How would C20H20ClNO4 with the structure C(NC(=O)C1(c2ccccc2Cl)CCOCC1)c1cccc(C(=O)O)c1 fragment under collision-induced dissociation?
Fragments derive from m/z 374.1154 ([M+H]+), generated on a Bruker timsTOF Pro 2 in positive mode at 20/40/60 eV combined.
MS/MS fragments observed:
125.016 [54], 130.078 [8], 139.032 [14], 141.071 [6], 142.078 [14], 151.032 [21], 165.047 [10], 177.047 [12], 195.058 [100], 356.105 [7], 374.116 [20]
Collision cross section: 181.1
